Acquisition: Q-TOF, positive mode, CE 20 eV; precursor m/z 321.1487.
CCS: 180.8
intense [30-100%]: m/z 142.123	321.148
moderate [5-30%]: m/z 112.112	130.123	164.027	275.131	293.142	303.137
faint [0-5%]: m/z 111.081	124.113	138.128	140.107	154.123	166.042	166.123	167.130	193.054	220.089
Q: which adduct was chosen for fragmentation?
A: [M+H]+
Q: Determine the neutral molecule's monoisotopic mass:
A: 320.1404
Q: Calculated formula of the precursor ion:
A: C16H22ClN4O+
Q: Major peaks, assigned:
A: 303.137 C16H20ClN4+, 142.123 C8H16NO+, 130.123 C7H16NO+, 112.112 C7H14N+
Q: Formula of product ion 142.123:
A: C8H16NO+
Q: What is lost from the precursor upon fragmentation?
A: H2O (water) to 303.137
Q: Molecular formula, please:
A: C16H21ClN4O
Q: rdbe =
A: 8
Q: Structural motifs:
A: alcohol; tertiary amine; benzene ring; pyrrolidine; aryl chloride
Q: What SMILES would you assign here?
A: CCC1(CO)CCCN1Cc1cn(-c2ccc(Cl)cc2)nn1
